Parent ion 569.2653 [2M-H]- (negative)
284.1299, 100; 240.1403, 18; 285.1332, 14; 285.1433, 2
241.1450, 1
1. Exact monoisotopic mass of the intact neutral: 285.1365
2. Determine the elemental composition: C17H19NO3
3. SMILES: O=C(O)c1cccc(CNC(=O)C2C3C4CCC(C4)C23)c1
4. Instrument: Bruker timsTOF Pro 2
5. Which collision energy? 40 eV
6. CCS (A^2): 242.6
